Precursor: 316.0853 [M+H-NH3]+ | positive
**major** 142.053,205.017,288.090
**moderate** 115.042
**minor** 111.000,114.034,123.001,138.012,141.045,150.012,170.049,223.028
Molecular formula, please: C16H17ClN4O2
Proposed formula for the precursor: C16H15ClN3O2+
What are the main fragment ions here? 288.090 C15H15ClN3O+, 205.017 C10H6ClN2O+, 142.053 C9H6N2+
Annotated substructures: amide, benzene ring, pyrazole, aryl chloride
Compound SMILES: NC(=O)C1(NC(=O)c2ccn(-c3ccccc3Cl)n2)CCCC1
Identify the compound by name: N-(1-carbamoylcyclopentyl)-1-(2-chlorophenyl)-1H-pyrazole-3-carboxamide
MS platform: Bruker timsTOF Pro 2
Collision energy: 20/40/60 eV combined
CCS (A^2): 177.3
